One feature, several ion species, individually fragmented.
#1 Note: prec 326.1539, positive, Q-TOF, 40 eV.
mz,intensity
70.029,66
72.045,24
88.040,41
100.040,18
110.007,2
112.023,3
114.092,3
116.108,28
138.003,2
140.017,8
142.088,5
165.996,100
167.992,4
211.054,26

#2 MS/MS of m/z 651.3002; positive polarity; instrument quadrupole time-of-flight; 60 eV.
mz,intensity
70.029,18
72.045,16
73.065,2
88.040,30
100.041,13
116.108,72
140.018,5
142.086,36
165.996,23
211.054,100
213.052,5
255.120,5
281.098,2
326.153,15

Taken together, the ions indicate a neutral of 325.1466 from 326.1539 as [M+H]+, 325.1465 from 651.3002 as [2M+H]+.
Top-ranked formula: C15H23N3O3S. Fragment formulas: from the [2M+H]+ precursor, 211.054 C9H11N2O2S+; 165.996 C7H4NO2S+; 142.086 C7H12NO2+; 116.108 C6H14NO+; 88.040 C3H6NO2+. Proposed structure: CCNC(=O)c1cc(NC(=O)N2CCOCC2CC)c(C)s1. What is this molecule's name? 3-ethyl-N-[5-(ethylcarbamoyl)-2-methylthiophen-3-yl]morpholine-4-carboxamide.
